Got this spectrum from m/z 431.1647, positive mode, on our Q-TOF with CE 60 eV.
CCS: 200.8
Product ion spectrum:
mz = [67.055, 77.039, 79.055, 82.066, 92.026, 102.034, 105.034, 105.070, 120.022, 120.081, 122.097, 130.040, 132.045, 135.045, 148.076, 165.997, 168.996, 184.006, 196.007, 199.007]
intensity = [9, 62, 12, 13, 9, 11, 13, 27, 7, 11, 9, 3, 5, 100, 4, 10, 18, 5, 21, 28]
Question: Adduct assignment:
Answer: [M+H]+
Question: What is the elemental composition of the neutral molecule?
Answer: C22H26N2O5S
Question: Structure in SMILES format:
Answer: COC(=O)c1ccccc1S(=O)(=O)N1CCC(C(=O)Nc2cc(C)ccc2C)CC1
Question: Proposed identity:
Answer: methyl 2-({4-[(2,5-dimethylphenyl)carbamoyl]piperidin-1-yl}sulfonyl)benzoate
